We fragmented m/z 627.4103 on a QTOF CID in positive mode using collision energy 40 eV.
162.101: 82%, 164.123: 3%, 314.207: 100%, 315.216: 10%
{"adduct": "[2M+H]+", "formula": "C16H23N7", "smiles": "Cc1nc2n(n1)CC(NCc1cnc(N3CCCC3)nc1)CC2", "name": "2-methyl-N-{[2-(pyrrolidin-1-yl)pyrimidin-5-yl]methyl}-5H,6H,7H,8H-[1,2,4]triazolo[1,5-a]pyridin-6-amine"}
